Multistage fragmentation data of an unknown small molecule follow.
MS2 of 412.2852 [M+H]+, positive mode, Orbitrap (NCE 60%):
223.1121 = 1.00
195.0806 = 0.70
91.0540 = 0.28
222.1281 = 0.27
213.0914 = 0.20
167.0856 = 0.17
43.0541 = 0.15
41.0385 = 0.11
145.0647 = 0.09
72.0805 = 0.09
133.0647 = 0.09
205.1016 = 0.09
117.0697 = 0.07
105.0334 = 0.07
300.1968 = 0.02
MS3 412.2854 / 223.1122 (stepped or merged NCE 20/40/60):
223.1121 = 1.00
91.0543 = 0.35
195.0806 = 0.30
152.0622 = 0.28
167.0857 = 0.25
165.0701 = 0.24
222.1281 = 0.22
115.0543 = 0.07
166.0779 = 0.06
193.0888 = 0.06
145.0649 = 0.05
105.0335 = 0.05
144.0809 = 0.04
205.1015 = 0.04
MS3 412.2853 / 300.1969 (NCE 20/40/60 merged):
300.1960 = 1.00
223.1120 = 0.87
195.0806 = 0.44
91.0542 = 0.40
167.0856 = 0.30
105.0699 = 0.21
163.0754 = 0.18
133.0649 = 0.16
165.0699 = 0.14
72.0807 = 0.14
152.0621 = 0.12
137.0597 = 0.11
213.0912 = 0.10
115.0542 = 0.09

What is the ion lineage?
C26H38NO3+, minus C10H23NO2 gives C16H15O+
C26H38NO3+, minus C7H12O gives C19H26NO2+
1. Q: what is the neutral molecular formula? C26H37NO3
2. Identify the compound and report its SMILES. CC(C)C(=O)Oc1ccc(CO)cc1C(CCN(C(C)C)C(C)C)c1ccccc1
3. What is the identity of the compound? Fesoterodine
